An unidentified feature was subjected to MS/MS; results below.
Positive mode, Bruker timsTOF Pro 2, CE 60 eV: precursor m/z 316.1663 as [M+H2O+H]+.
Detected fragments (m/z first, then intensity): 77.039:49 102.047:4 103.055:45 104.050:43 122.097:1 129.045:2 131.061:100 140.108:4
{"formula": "C17H19N3O2", "name": "2-methyl-1-[(2-phenylpyrimidin-5-yl)methyl]pyrrolidine-2-carboxylic acid", "smiles": "c1nc(-c2ccccc2)ncc1CN1CCCC1(C)C(=O)O"}
